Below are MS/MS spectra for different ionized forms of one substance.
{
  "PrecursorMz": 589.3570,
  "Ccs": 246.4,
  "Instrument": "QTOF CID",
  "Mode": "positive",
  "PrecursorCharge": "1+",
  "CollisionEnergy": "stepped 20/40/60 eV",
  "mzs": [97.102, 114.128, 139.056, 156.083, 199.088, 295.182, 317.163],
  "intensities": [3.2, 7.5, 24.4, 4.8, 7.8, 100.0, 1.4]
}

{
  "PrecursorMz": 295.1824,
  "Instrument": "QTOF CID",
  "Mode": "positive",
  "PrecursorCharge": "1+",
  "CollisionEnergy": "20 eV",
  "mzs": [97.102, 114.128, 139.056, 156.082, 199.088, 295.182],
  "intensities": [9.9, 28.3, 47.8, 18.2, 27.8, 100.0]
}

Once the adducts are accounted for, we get 294.1749 from 589.3570 as [2M+H]+, 294.1751 from 295.1824 as [M+H]+.
Chemical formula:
C16H23FN2O2
Main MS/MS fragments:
from the [2M+H]+ precursor, 295.182 C16H24FN2O2+; 139.056 C8H8FO+; 114.128 C7H16N+; 97.102 C7H13+
Please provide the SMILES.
COc1cc(F)cc(CNC(=O)NC2CCCC(C)C2)c1
